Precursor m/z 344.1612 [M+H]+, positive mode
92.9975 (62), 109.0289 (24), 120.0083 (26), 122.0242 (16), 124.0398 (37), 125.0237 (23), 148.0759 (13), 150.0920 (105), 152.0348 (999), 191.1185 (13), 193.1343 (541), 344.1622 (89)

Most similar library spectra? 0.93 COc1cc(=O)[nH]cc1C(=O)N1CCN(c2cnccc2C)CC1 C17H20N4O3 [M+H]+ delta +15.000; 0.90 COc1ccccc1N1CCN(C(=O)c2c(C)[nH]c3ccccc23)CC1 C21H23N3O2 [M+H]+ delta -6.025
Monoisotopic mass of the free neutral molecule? 343.1532
MolecularFormula: C18H21N3O4
Identify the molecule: 4-methoxy-5-[4-(3-methoxyphenyl)piperazine-1-carbonyl]-1,2-dihydropyridin-2-one
Deduced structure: c1(C(=O)N2CCN(c3cccc(OC)c3)CC2)c[nH]c(=O)cc1OC
MS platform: Bruker timsTOF Pro 2
Energy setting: 20/40/60 eV combined
CCS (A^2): 186.9
